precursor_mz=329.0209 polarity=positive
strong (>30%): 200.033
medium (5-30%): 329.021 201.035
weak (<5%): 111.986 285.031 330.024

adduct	[M+H]+
candidate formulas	C7H13Cl2F3N4OS (-0.9 ppm), C15H5FN2O6 (+1.4 ppm), C13H7F3N2O3S (+2.1 ppm), C8H14ClN4O4PS (-7.8 ppm); 113 CHNOPSFCl formulas within 10 ppm
formula	C13H7F3N2O3S
smiles	O=C(OCc1nc2cc(C(F)(F)F)ccc2o1)c1cscn1
name	[5-(trifluoromethyl)-1,3-benzoxazol-2-yl]methyl 1,3-thiazole-4-carboxylate
instrument	Bruker timsTOF Pro 2
collision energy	20 eV
ccs	165.7
